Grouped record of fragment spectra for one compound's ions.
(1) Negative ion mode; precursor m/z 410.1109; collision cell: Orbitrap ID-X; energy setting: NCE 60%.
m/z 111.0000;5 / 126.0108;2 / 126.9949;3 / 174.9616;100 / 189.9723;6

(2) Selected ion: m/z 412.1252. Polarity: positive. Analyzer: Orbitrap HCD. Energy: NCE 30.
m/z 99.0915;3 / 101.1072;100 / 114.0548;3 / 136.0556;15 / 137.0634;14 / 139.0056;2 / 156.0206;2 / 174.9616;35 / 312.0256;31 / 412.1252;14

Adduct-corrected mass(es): 411.1182 from 410.1109 as [M-H]-; 411.1179 from 412.1252 as [M+H]+.
Write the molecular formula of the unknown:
C19H23ClFN3O2S
Canonical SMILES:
CN1CCN(C(CNS(=O)(=O)c2ccc(Cl)cc2)c2ccc(F)cc2)CC1
